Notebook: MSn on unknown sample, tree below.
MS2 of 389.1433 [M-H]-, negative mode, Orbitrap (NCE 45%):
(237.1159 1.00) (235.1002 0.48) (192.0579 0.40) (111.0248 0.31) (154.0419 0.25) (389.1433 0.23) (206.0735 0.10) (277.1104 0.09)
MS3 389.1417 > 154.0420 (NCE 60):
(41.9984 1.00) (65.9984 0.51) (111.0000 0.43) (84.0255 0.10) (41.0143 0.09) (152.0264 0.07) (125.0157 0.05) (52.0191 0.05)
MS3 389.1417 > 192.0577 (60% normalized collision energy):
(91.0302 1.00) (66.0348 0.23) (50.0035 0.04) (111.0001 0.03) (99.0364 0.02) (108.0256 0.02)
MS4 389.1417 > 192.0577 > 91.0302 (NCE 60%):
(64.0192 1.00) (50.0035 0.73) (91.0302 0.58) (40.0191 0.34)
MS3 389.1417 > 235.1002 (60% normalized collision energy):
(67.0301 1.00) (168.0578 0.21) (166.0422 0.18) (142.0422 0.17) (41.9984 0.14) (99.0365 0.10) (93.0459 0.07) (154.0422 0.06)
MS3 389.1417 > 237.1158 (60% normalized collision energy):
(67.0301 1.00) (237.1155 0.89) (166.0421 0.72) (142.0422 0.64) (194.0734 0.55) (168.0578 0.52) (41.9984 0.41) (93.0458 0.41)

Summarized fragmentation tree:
C19H19F2N4O3- -(C13H14FNO2)-> C6H5FN3O-
C19H19F2N4O3- -(C10H12FNO2)-> C9H7FN3O- -(C4H4FNO)-> C5H3N2-
C19H19F2N4O3- -(C8H7FO2)-> C11H12FN4O-
C19H19F2N4O3- -(C8H5FO2)-> C11H14FN4O-
FORMULA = C19H20F2N4O3
SMILES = C(Oc1ccccc1F)C(=O)N1CC2CN(c3nc(C)c(F)c(=O)[nH]3)CC2C1
